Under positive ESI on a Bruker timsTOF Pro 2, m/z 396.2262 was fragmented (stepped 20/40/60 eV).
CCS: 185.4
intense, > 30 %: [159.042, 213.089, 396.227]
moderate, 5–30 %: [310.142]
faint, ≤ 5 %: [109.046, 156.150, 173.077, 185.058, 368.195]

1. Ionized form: [M+H]+
2. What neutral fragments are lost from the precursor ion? C2H4 (ethylene) to 368.195
3. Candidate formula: C21H28F3N3O
4. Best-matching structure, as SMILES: O=C(N1CCC(N2CCNCC2)C1)C1(c2cccc(C(F)(F)F)c2)CCCC1
5. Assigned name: 1-(1-{1-[3-(trifluoromethyl)phenyl]cyclopentanecarbonyl}pyrrolidin-3-yl)piperazine
